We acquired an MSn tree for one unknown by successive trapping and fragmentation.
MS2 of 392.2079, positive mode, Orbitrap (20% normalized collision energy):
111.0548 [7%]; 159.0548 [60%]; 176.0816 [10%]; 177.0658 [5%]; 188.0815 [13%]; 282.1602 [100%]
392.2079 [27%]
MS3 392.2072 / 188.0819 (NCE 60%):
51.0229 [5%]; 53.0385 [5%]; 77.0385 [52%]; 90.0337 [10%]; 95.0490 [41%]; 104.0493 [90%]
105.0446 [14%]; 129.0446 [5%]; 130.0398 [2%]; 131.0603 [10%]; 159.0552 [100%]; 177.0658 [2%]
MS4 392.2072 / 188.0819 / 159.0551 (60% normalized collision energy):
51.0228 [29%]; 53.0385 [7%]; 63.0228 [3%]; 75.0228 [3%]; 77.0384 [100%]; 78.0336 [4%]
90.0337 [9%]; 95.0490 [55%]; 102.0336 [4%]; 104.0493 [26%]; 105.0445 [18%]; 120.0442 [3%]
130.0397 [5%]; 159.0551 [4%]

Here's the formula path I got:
C22H26N5O2+, minus C12H16N2O gives C10H10N3O+, minus CH3N gives C9H7N2O+
Adduct: [M+H]+
Formula: C22H25N5O2
Smiles: Cc1cnc(OCC23CCCC2CN(C(=O)c2nn(C)c4ccccc24)C3)nc1
